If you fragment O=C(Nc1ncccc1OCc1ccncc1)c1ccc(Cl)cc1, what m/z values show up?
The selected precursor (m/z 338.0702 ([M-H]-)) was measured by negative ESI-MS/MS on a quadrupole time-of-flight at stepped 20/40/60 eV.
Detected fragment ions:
107.026 3 C5H3N2O-
135.020 100 C6H3N2O2-
230.038 17
246.021 94 C12H7ClN2O2-
338.072 10 C18H13ClN3O2-
